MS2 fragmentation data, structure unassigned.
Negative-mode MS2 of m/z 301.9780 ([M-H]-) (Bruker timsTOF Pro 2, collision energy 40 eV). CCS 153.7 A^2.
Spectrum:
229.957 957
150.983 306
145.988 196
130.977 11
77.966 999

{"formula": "C8H8F3NO4S2", "smiles": "O=C(O)CCNS(=O)(=O)c1ccc(C(F)(F)F)s1"}
